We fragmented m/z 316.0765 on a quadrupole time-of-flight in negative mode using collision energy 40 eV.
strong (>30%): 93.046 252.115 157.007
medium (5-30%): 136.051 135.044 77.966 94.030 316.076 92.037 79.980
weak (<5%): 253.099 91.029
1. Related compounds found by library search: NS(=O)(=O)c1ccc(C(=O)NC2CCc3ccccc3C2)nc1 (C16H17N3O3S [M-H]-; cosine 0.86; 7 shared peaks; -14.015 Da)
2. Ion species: [M-H]-
3. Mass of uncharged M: 317.0834
4. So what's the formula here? C15H15N3O3S
5. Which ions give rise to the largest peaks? 157.007 C5H5N2O2S-; 93.046 C5H5N2-; 79.980 H2NO2S-; 77.966 NO2S-
6. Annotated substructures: amide; sulfonamide; benzene ring; pyridine
7. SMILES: NS(=O)(=O)c1ccc(C(=O)NC2CCc3ccccc32)nc1
